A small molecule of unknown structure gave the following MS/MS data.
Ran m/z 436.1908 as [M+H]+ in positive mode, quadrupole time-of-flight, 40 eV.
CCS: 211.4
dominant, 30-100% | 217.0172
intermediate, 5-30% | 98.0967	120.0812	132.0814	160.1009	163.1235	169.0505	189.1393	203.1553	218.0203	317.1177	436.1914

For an [M+H]+ ion, the uncharged species has mass 436.1908 - 1.0073 = 435.1835 Da.
Of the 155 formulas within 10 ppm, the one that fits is C21H29N3O5S (+1.7 ppm, RDBE 9).
Can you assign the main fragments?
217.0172 C8H9O5S+, loss of C13H21N3
203.1553 C13H19N2+, loss of C8H11NO5S
163.1235 C10H15N2+, loss of C11H15NO5S
132.0814 C9H10N+, loss of C12H20N2O5S
120.0812 C8H10N+, loss of C13H20N2O5S
Suggested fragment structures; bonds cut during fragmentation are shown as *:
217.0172 *S(=O)(=O)c1cc(C(=O)OC)oc1CC
203.1553 *CC(C)N1CCN(c2ccccc2)CC1
163.1235 *N1CCN(c2ccccc2)CC1
So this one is methyl 5-ethyl-4-{[2-(4-phenylpiperazin-1-yl)propyl]sulfamoyl}furan-2-carboxylate, C21H29N3O5S, with SMILES CCc1oc(C(=O)OC)cc1S(=O)(=O)NCC(C)N1CCN(c2ccccc2)CC1.
